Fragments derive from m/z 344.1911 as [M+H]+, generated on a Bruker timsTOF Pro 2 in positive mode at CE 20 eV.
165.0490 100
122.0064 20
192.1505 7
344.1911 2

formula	C18H25N5S
smiles	CN(Cc1ccc(C#N)s1)CC1CCCN(C)C1c1cnn(C)c1
